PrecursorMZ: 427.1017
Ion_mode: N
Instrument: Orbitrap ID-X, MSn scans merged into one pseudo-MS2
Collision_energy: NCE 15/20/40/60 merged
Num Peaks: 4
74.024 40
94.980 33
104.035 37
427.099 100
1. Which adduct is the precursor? [M+Cl]-
2. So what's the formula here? C20H25ClN2O2S
3. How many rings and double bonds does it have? 9
4. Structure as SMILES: s1c(C(C)O)ccc1C1(CNC(=O)NCc2ccc(Cl)cc2)CCCC1
